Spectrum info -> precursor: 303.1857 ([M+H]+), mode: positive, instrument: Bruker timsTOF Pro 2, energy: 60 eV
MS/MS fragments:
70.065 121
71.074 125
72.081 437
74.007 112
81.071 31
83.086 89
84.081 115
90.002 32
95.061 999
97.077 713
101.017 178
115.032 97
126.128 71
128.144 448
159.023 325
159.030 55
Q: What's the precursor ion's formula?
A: C13H27N4O2S+
Q: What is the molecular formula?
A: C13H26N4O2S
Q: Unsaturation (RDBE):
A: 3
Q: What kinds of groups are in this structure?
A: tertiary amine, sulfonamide, imidazole
Q: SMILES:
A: Cc1nc(S(=O)(=O)NC(CC(C)C)CN(C)C)cn1C
